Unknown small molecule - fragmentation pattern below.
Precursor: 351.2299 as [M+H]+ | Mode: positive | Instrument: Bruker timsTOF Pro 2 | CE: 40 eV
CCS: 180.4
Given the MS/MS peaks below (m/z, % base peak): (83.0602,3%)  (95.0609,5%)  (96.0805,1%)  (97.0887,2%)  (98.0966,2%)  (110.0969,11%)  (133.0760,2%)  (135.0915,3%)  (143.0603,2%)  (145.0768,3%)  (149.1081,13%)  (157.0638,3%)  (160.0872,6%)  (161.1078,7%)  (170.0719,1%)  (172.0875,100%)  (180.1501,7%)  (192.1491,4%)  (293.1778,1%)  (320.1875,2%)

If [M+H]+ is correct, the neutral compound is 351.2299 - 1.0073 = 350.2226 Da.
26 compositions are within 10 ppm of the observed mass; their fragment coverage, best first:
C20H26N6 +2.1 ppm, 100%
C17H27FN6O -1.2 ppm, 99%
C17H30N6S -7.5 ppm, 97%
C19H30N2O4 +5.9 ppm, 90%
C19H30F4O -1.9 ppm, 62%
C20H26N6 explains the most fragment signal, so it is taken as the formula (+2.1 ppm, 11 rings plus double bonds).
Diagnostic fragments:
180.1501 C10H18N3+, loss of C10H9N3
172.0875 C10H10N3+, loss of C10H17N3
161.1078 C10H13N2+, loss of C10H14N4
160.0872 C9H10N3+, loss of C11H17N3
149.1081 C9H13N2+, loss of C11H14N4
110.0969 C7H12N+, loss of C13H15N5
95.0609 C5H7N2+, loss of C15H20N4
Parts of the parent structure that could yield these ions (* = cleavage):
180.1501 *C1CCCN(C)C1c1ccnn1C
172.0875 *CNc1ncnc2cccc(C)c12
160.0872 *Nc1ncnc2cccc(C)c12
110.0969 *CC1CCCN(C)C1*
The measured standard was 5-methyl-N-{[(2R,3S)-1-methyl-2-(1-methyl-1H-pyrazol-5-yl)piperidin-3-yl]methyl}quinazolin-4-amine (C20H26N6), SMILES Cc1cccc2ncnc(NCC3CCCN(C)C3c3ccnn3C)c12.
Other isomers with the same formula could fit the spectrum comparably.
